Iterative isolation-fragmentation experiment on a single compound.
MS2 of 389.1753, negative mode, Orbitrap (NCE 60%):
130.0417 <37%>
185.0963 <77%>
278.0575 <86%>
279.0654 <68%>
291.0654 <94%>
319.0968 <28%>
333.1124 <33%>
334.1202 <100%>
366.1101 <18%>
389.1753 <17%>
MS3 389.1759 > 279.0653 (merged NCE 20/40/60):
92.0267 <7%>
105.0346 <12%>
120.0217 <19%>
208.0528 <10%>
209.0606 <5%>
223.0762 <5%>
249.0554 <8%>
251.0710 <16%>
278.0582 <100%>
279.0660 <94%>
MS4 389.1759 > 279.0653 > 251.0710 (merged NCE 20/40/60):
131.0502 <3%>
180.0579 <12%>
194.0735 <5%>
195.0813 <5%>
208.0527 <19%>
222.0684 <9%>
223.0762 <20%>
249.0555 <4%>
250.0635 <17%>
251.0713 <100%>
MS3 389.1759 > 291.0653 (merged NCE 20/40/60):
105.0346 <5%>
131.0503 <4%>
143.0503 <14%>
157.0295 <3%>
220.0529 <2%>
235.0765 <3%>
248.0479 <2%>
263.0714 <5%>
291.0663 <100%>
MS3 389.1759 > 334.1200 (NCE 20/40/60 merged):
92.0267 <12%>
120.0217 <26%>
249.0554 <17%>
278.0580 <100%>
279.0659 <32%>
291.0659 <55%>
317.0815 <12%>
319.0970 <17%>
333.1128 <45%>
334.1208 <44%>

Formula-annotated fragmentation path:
C25H25O4- -(C8H14)-> C17H11O4- -(CO)-> C16H11O3-
C25H25O4- -(C4H7)-> C21H18O4-
Precursor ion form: [M-H]-. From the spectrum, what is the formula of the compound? C25H26O4. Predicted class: Flavonoids. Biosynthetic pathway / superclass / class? Shikimates and Phenylpropanoids / Flavonoids / Flavones. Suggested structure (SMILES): Oc1ccc(-c2cc(=O)c3cc(CC=C(C)C)c(O)cc3o2)cc1CC=C(C)C. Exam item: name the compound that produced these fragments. Licoflavone B.
